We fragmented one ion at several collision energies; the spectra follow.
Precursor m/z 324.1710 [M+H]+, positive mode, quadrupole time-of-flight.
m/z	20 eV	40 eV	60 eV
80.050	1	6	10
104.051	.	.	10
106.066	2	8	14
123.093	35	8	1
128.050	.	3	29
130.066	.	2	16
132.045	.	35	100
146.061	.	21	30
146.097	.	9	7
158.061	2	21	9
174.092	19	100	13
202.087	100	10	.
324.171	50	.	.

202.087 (C12H12NO2+) dominates at low energy and 132.045 (C8H6NO+) at high energy.
{"formula": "C19H21N3O2", "name": "3-(2-oxo-1,2,3,4-tetrahydroquinolin-3-yl)-N-[1-(pyridin-4-yl)ethyl]propanamide", "smiles": "CC(NC(=O)CCC1Cc2ccccc2NC1=O)c1ccncc1"}
